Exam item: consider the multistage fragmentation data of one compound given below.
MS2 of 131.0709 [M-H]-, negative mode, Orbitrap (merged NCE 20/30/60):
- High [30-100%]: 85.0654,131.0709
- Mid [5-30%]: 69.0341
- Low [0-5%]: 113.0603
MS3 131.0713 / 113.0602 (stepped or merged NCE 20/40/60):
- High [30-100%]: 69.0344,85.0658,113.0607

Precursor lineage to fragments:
C6H11O3-, minus H2O gives C6H9O2-
Formula	C6H12O3
Class	Fatty Acyls / Fatty acids and conjugates
Smiles	CC(C)CC(O)C(=O)O
Name	(R)-2-Hydroxy-4-methylpentanoic acid
Reported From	Homo sapiens, Annona muricata
